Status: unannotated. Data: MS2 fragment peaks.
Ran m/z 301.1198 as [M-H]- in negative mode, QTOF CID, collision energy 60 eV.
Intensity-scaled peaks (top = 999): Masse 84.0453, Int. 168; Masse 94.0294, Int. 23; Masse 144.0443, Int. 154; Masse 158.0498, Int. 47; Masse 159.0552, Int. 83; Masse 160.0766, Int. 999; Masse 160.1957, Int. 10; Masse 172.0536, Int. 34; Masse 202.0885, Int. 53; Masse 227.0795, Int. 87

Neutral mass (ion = [M-H]-): 301.1198 + 1.0073 = 302.1271 Da.
Formula: C16H18N2O4, +1.4 ppm, RDBE 9 (one of 41 candidates at 10 ppm).
Fragments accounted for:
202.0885 C12H12NO2-, loss of C4H5NO2
172.0536 C11H8O2-, loss of C5H9N2O2
160.0766 C10H10NO-, loss of C6H7NO3
158.0498 C9H6N2O-, loss of C7H11O3
84.0453 C4H6NO-, loss of C12H11NO3
Matched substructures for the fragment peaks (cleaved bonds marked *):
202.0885 *C(=O)C1(NC(=O)c2ccc(*)cc2)CCC1
160.0766 *c1ccc(N2CCCC2=O)cc1
84.0453 *N1CCCC1=O
Everything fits 1-[4-(2-oxopyrrolidin-1-yl)benzamido]cyclobutane-1-carboxylic acid, C16H18N2O4, SMILES O=C(NC1(C(=O)O)CCC1)c1ccc(N2CCCC2=O)cc1.
Heads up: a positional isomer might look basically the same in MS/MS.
